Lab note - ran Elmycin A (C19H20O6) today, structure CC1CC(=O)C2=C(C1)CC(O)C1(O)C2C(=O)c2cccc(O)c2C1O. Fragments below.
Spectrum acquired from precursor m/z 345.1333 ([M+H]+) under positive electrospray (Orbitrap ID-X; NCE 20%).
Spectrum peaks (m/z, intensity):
309.112 [1.00] [C19H17O4+]  283.096 [0.59] [C17H15O4+]  327.123 [0.21] [C19H19O5+]  291.102 [0.11] [C19H15O3+]  281.117 [0.10] [C18H17O3+]  345.133 [0.06] [C19H21O6+]  299.128 [0.05] [C18H19O4+]  149.023 [0.03] [C8H5O3+]  263.106 [0.03] [C18H15O2+]
